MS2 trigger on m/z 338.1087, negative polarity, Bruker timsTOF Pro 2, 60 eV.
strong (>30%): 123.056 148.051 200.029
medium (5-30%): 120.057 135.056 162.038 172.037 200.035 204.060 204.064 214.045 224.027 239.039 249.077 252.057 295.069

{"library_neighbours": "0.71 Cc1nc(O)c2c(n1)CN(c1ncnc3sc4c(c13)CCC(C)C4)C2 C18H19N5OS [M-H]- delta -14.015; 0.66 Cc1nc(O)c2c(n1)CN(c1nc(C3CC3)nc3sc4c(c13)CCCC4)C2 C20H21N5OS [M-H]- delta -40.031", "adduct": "[M-H]-", "neutral_mass": "339.1154", "candidate_formulas": "C17H17N5OS (+1.8 ppm), C13H23Cl2F4N (+4.7 ppm), C9H13F4N9O (-5.7 ppm); 63 CHNOPSFCl formulas within 10 ppm", "formula": "C17H17N5OS", "fragments": "148.051 C7H6N3O-, 135.056 C7H7N2O-, 123.056 C6H7N2O-, 120.057 C6H6N3-", "smiles": "c12ncnc(N3Cc4nc(C)nc(O)c4C3)c1c1c(s2)CCCC1"}
